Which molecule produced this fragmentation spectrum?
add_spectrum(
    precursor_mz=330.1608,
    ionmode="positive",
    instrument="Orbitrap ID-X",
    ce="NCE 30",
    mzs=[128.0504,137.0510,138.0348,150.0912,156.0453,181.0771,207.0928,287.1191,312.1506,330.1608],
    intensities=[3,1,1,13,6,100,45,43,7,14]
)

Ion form [M+H]+; neutral M computed as 330.1608 - 1.0073 = 329.1535.
Accurate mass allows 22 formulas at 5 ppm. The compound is C18H20FN3O2 (-1.3 ppm, 10 rings plus double bonds).
Subformula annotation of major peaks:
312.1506 C18H19FN3O+, loss of water (H2O)
287.1191 C16H16FN2O2+, loss of C2H5N
207.0928 C11H12FN2O+, loss of C7H9NO
181.0771 C9H10FN2O+, loss of C9H11NO
150.0912 C9H12NO+, loss of C9H9FN2O
Final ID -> c1cc(F)c(C)nc1C(=O)N1CCN(c2ccccc2OC)CC1 | C18H20FN3O2
